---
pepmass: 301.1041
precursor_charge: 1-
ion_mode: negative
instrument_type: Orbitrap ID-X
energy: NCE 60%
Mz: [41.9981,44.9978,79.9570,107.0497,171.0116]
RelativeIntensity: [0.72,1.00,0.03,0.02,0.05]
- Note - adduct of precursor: [M+HCOO]-
- Neutral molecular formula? C11H16N2O5
- Calculated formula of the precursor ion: C12H17N2O7-
- Interpreted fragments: 41.9981 CNO-
- Indicative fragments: 41.9981 = cyanate
- Which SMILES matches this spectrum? C(O)C1OC(n2cc(CC)c(=O)[nH]c2=O)CC1O
- Which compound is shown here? edoxudine
